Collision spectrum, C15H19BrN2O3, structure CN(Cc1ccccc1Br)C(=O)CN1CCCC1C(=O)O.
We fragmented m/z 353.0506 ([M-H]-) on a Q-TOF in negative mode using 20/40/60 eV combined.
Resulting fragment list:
78.919   0.386
126.056   1.000
154.051   0.382
353.050   0.785
CCS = 175.6
